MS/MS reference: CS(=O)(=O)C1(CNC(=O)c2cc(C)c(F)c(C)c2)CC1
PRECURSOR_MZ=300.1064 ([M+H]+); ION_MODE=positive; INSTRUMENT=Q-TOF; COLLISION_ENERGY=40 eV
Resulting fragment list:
77.0386 <4>
103.0545 <10>
123.0609 <54>
151.0559 <100>
Ion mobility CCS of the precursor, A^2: 169.7
